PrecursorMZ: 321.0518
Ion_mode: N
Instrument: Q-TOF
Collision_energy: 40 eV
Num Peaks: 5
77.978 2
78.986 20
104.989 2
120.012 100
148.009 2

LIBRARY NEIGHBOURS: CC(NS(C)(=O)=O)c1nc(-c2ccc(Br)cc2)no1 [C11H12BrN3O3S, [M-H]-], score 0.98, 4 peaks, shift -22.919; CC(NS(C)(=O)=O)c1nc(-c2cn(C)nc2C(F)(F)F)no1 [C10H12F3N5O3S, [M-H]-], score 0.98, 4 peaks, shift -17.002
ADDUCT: [M-H]-
FORMULA: C12H13F3N2O3S
PRECURSOR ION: C12H12F3N2O3S-
FRAGMENTS: 120.012 C3H6NO2S-; 78.986 CH3O2S-
GROUPS: lactam; sulfonamide; benzene ring; trifluoromethyl
NAME: N-{2-oxo-1-[4-(trifluoromethyl)phenyl]pyrrolidin-3-yl}methanesulfonamide
SMILES: CS(=O)(=O)NC1CCN(c2ccc(C(F)(F)F)cc2)C1=O
